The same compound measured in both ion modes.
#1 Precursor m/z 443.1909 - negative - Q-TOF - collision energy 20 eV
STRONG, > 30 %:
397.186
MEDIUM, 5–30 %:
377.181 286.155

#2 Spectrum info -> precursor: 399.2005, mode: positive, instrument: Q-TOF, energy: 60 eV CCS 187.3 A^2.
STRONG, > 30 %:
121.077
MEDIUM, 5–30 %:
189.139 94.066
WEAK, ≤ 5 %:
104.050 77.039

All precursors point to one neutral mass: 398.1927 from 443.1909 as [M+HCOO]-; 398.1932 from 399.2005 as [M+H]+.
1. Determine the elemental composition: C19H25F3N4O2
2. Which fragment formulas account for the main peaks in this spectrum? from the [M+H]+ precursor, 189.139 C12H17N2+, 121.077 C7H9N2+, 94.066 C6H8N+
3. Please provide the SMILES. O=C(NC1CCCc2cn(C3CCCC3)nc21)C1CC(=O)N(CC(F)(F)F)C1
